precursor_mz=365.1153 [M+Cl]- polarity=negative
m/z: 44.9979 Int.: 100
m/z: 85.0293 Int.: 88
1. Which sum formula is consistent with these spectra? C19H22O5
2. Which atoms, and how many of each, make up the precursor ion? C19H22ClO5-
3. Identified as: 5'-(furan-3-yl)-4a-hydroxy-4,7-dimethylspiro[5,6,7,8a-tetrahydro-1H-naphthalene-8,3'-oxolane]-2,2'-dione
4. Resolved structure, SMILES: CC1=CC(=O)CC2C1(O)CCC(C)C21CC(c2ccoc2)OC1=O
5. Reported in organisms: Croton schiedeanus
6. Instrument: Orbitrap ID-X
7. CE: NCE 60%
